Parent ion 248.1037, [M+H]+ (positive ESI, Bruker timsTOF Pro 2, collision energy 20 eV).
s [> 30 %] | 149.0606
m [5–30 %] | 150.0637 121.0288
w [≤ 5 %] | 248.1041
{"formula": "C12H13N3O3", "rdbe": "8", "smiles": "Cc1nonc1NC(=O)c1ccc(OCC)cc1"}
